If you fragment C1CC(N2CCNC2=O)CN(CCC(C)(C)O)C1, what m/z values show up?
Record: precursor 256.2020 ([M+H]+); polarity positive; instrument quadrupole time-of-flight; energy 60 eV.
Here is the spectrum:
m/z 67.054: 2 = C5H7+; m/z 68.050: 11 = C4H6N+; m/z 69.070: 4 = C5H9+; m/z 70.029: 2 = C3H4NO+; m/z 70.066: 2 = C4H8N+; m/z 77.039: 5 = C6H5+
m/z 79.054: 7 = C6H7+; m/z 80.049: 16 = C5H6N+; m/z 81.057: 15 = C5H7N+; m/z 81.070: 2 = C6H9+; m/z 82.066: 6 = C5H8N+; m/z 84.081: 36 = C5H10N+
m/z 87.057: 2 = C3H7N2O+; m/z 94.066: 11 = C6H8N+; m/z 96.081: 100 = C6H10N+; m/z 98.097: 5 = C6H12N+; m/z 99.056: 12 = C4H7N2O+; m/z 114.093: 3 = C6H12NO+
m/z 139.087: 3 = C7H11N2O+
